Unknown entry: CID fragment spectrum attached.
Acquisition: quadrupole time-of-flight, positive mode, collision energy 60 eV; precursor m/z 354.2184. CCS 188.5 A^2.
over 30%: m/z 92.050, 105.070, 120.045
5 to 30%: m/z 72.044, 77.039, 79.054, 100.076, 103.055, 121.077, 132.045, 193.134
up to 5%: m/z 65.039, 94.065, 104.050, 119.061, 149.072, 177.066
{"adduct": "[M+H]+", "formula": "C21H27N3O2", "groups": "amide; secondary amine; benzene ring", "smiles": "C(=O)(c1cccc(NC(=O)CNC(C)c2ccccc2)c1)N(CC)CC"}
